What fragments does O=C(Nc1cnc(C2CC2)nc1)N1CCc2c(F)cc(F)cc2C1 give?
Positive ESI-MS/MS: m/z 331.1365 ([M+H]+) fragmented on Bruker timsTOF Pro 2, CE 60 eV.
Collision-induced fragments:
79.030  20
80.050  5
106.041  31
107.025  14
107.061  23
122.036  6
133.045  4
134.035  100
134.072  4
135.046  12
160.051  4
162.067  85
Collision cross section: 183.0
